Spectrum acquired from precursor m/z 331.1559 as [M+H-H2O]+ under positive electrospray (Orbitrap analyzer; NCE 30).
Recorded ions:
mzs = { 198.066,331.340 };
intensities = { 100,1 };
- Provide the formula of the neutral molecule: C20H20N4O2
- Assigned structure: CC(NC(=O)c1ccc(Nc2ncccn2)cc1)C(O)c1ccccc1
